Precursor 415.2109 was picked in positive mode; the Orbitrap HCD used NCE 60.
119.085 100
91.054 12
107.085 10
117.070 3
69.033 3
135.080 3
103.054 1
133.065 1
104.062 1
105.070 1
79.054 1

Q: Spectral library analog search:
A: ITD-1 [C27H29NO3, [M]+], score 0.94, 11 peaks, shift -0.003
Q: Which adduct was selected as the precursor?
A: [M+H-H2O]+
Q: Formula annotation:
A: C24H32O7
Q: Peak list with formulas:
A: 107.085 C8H11+; 91.054 C7H7+
